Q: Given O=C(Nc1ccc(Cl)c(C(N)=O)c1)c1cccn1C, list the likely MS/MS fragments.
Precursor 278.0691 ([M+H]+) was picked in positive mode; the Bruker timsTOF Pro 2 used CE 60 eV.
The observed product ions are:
strong (>30%): 80.050 82.066 108.045
medium (5-30%): 67.042 78.035 79.028 99.000 105.045 108.985 123.995 136.980
